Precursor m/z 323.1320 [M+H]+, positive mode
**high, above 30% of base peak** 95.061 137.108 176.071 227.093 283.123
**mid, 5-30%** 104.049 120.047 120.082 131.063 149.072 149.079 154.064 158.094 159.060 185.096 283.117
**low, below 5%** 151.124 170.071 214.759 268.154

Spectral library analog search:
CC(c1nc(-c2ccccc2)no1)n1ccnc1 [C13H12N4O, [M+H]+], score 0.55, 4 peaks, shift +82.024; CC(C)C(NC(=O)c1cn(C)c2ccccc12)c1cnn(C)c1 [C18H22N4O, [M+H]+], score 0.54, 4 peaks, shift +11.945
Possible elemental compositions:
C15H16F2N4O2 (+1.8 ppm), C18H15FN4O (+5.4 ppm), C10H22F3N2O4P (-6.8 ppm), C14H26O4S2 (-7.8 ppm); 50 CHNOPSFCl formulas within 10 ppm
Predicted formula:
C15H16F2N4O2
Formula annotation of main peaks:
283.117 C15H15N4O2+; 176.071 C10H10NO2+; 170.071 C10H8N3+; 104.049 C7H6N+
Name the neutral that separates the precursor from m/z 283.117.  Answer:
F2H2
Annotated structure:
CCC(=O)Nc1cccc(C(=O)Nc2c(C(F)F)n[nH]c2C)c1
Instrument:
Bruker timsTOF Pro 2
Energy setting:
20/40/60 eV combined
Collision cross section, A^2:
193.5
